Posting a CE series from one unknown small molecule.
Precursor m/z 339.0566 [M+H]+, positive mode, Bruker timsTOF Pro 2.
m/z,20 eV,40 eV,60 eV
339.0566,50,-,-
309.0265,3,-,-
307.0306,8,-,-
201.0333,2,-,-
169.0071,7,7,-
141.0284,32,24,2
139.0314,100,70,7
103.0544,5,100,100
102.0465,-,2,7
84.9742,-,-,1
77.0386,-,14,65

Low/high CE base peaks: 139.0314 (C8H8Cl+) / 103.0544 (C8H7+).
fragments: 139.0314 C8H8Cl+; 103.0544 C8H7+; 77.0386 C6H5+
formula: C15H15ClN2O3S
smiles: COC(=O)c1c(SCCc2ccccc2Cl)nc(=O)[nH]c1C
name: methyl 4-{[2-(2-chlorophenyl)ethyl]sulfanyl}-6-methyl-2-oxo-1,2-dihydropyrimidine-5-carboxylate
